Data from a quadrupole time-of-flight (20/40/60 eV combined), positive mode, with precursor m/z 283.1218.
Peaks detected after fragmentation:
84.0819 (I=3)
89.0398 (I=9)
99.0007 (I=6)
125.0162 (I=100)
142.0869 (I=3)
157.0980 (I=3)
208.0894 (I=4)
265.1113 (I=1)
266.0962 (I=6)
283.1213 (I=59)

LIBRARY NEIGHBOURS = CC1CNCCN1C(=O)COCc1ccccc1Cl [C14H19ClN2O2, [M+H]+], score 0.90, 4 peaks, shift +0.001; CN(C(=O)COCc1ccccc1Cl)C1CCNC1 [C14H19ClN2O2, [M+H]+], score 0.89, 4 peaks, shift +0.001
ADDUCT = [M+H]+
NEUTRAL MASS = 282.1135
CANDIDATE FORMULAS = C10H20FN2O4P (+0.2 ppm), C7H19ClN8S (+1.2 ppm), C10H12F2N8 (-2.7 ppm), C14H19ClN2O2 (+3.6 ppm), C10H23N2O3PS (-7.7 ppm); 26 CHNOPSFCl formulas within 10 ppm
FORMULA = C14H19ClN2O2
FRAGMENTS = 266.0962 C14H17ClNO2+, 208.0894 C12H15ClN+, 142.0869 C7H12NO2+, 125.0162 C7H6Cl+, 89.0398 C7H5+
SMILES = c1ccc(COCC(=O)N2CCCC2CN)c(Cl)c1
